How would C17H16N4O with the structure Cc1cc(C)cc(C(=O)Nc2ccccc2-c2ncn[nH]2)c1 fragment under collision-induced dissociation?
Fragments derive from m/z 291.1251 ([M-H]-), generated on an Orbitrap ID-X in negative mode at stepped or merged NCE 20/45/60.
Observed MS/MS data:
data = [(291.1253,1.00,"C17H15N4O-"),(273.1144,0.19,"C17H13N4-"),(185.0466,0.16,"C9H5N4O-"),(142.0407,0.15,"C8H4N3-"),(117.0454,0.08),(246.1033,0.06),(245.0955,0.03),(157.0403,0.03),(115.0298,0.03),(272.1063,0.02)]
